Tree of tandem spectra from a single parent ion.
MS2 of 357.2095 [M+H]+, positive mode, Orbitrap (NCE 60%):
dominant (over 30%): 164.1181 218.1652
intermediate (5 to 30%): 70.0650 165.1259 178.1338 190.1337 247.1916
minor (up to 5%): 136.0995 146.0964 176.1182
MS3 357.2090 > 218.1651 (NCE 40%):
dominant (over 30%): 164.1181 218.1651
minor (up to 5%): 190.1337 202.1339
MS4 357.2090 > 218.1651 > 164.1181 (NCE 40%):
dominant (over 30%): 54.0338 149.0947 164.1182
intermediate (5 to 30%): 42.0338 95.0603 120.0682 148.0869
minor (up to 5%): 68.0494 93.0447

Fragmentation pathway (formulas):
C17H27F2N4O2+ -(C4H7F2NO2)-> C13H20N3+ -(C4H6)-> C9H14N3+
FORMULA: C17H26F2N4O2
SMILES: c1(C(C)C)nc(C)cc(N2CCC(N(C)C(=O)COC(F)F)CC2)n1
